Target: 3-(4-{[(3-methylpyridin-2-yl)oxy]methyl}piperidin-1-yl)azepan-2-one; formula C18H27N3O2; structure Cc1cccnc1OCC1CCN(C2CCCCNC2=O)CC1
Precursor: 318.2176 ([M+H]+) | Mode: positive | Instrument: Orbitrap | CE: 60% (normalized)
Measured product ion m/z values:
69.0695 72 C5H9+
70.0647 58 C4H8N+
84.0804 336 C5H10N+
96.0804 30 C6H10N+
98.0960 347 C6H12N+
113.1070 71 C6H13N2+
141.1020 63 C7H13N2O+
209.1650 999 C12H21N2O+
